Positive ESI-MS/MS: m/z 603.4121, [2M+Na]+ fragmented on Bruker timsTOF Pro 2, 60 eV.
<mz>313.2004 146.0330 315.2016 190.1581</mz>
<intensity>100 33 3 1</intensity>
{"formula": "C16H26N4O", "precursor_ion": "C32H52N8NaO2+", "groups": "urea; piperidine; pyrazole", "smiles": "Cn1ccc(NC(=O)N2CCCC3(CCCCCC3)C2)n1", "name": "N-(1-methyl-1H-pyrazol-3-yl)-2-azaspiro[5.6]dodecane-2-carboxamide"}
